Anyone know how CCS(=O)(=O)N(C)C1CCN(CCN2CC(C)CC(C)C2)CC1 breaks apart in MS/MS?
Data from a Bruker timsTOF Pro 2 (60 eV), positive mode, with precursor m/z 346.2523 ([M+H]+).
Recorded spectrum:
140.144 <100.0> = C9H18N+
139.123 <31.8> = C8H15N2+
125.108 <28.8> = C7H13N2+
111.092 <8.3> = C6H11N2+
110.097 <20.2> = C7H12N+
108.081 <9.6> = C7H10N+
97.102 <8.5> = C7H13+
96.081 <10.4> = C6H10N+
84.081 <16.3> = C5H10N+
82.066 <15.6> = C5H8N+
70.065 <27.9> = C4H8N+
68.049 <6.8> = C4H6N+
Collision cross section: 177.3
